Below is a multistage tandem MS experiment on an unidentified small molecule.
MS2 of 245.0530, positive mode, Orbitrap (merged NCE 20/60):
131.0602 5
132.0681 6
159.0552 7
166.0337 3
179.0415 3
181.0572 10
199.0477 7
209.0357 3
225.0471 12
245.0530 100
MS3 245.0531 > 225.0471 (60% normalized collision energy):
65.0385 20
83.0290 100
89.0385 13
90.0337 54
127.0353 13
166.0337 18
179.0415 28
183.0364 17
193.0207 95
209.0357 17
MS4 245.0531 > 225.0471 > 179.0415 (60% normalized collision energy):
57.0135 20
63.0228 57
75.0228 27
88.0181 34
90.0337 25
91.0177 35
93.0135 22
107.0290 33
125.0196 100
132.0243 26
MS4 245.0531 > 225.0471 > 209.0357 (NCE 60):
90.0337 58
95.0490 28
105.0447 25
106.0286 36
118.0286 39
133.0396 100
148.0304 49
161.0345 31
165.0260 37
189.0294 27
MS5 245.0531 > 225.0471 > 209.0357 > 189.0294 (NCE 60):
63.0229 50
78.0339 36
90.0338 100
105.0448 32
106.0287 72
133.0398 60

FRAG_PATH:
C10H8F3N2O2+ -(FH)-> C10H7F2N2O2+ -(CH2O2)-> C9H5F2N2+
Ionized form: [M+H]+
Which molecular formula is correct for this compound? C10H7F3N2O2
Best-matching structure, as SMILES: Cn1c(C(F)(F)F)nc2cc(C(=O)O)ccc21
